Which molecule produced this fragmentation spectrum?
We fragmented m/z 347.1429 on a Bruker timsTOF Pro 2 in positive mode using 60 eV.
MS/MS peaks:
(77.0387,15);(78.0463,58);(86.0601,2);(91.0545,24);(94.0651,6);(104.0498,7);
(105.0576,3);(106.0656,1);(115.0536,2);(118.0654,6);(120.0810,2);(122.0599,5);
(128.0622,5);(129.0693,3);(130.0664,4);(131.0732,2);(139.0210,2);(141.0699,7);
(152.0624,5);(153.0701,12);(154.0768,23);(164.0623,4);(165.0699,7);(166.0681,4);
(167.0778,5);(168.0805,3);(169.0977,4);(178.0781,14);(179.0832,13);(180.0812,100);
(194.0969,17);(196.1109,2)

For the [M+H]+ case the neutral comes to 347.1429 - 1.0073 = 346.1356 Da.
Accurate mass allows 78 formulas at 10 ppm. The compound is C18H22N2O3S (+1.5 ppm, 9 rings plus double bonds).
Top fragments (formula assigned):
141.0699 C11H9+, loss of C7H14N2O3S
130.0664 C9H8N+, loss of C9H15NO3S
128.0622 C10H8+, loss of C8H15N2O3S
118.0654 C8H8N+, loss of C10H15NO3S
104.0498 C7H6N+, loss of C11H17NO3S
94.0651 C6H8N+, loss of C12H15NO3S
91.0545 C7H7+, loss of C11H16N2O3S; benzyl/tropylium
78.0463 C6H6+, loss of C12H17N2O3S
77.0387 C6H5+, loss of C12H18N2O3S; phenyl
Solution: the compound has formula C18H22N2O3S and SMILES Cc1cccc(S(=O)(=O)Nc2cccc(CN3CCOCC3)c2)c1.
